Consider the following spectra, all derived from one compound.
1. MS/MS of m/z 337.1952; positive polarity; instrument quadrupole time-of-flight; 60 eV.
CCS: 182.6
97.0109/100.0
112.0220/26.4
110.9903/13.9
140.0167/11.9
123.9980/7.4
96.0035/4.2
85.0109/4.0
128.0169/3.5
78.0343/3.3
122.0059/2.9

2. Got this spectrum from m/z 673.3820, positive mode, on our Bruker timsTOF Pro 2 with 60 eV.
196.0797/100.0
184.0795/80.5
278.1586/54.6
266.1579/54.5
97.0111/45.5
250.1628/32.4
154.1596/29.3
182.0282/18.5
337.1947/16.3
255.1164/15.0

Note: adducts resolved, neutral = 336.1879 from 337.1952 as [M+H]+; 336.1874 from 673.3820 as [2M+H]+.
- Molecular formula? C18H28N2O2S
- Exercise: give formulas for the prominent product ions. from the [M+H]+ precursor, 140.0167 C6H6NOS+; 123.9980 C6H4OS+; 112.0220 C5H6NS+; 110.9903 C5H3OS+; 97.0109 C5H5S+
- Propose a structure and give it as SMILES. N(CC(C)C)(C(=O)c1ccc(CNC(C)=O)s1)C1CCCCC1
